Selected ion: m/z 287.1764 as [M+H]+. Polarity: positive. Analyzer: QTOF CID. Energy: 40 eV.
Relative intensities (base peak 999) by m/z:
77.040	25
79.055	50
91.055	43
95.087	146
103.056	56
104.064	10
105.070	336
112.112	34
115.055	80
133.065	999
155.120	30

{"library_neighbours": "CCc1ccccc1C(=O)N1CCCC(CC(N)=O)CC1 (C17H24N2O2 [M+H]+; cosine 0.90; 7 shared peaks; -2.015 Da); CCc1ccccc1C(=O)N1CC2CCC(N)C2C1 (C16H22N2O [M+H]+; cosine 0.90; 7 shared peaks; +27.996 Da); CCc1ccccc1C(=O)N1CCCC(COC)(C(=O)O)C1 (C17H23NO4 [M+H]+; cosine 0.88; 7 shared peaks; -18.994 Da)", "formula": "C17H22N2O2", "diagnostic_ions": "91.055 = benzyl/tropylium; 77.040 = phenyl", "rdbe": "8", "smiles": "O=C(NCC1CC=CCC1)NC1c2ccccc2CC1O"}
